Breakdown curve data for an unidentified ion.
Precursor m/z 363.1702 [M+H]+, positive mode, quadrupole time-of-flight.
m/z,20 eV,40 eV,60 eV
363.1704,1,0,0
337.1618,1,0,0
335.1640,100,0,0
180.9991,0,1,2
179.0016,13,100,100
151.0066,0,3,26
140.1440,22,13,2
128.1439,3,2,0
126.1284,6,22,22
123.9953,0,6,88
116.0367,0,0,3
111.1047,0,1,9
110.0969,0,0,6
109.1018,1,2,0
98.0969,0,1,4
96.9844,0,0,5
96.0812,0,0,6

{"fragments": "140.1440 C9H18N+, 126.1284 C8H16N+, 123.9953 C6H3ClN+", "formula": "C17H23ClN6O", "smiles": "CN1CCCC(C)(C)C1CNC(=O)c1ccc(-n2cnnn2)cc1Cl"}
